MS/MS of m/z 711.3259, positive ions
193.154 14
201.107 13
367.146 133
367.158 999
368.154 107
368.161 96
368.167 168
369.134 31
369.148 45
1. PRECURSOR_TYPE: [2M+Na]+
2. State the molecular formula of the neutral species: C18H24N4OS
3. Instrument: Bruker timsTOF Pro 2
4. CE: stepped 20/40/60 eV
5. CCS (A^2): 286.3
